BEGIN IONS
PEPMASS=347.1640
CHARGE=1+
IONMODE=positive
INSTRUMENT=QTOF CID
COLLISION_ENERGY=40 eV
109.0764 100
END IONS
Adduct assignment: [M+H]+
Suggest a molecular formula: C18H23ClN4O
Major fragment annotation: 109.0764 C6H9N2+
Predicted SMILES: Cc1ncc(CN2CC(CC(=O)N(C)C)c3cc(Cl)ccc32)n1C
